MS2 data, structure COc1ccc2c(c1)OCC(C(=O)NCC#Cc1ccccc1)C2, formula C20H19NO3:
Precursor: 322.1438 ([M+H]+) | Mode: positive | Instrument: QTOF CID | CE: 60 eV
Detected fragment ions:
{137.060, 100} [C8H9O2+] {135.081, 72} [C9H11O+] {115.054, 61} [C9H7+] {105.070, 56} [C8H9+] {163.076, 50} [C10H11O2+] {103.054, 46} [C8H7+] {77.039, 32} [C6H5+] {79.055, 29} [C6H7+] {109.065, 23} [C7H9O+] {120.057, 17} [C8H8O+] {91.054, 14} [C7H7+] {89.039, 10} [C7H5+] {107.049, 9} [C7H7O+] {133.065, 7} [C9H9O+] {148.052, 7} [C9H8O2+] {131.049, 7} [C9H7O+] {94.042, 6} [C6H6O+] {132.057, 4} [C9H8O+] {81.070, 3} [C6H9+] {92.026, 3} [C6H4O+]
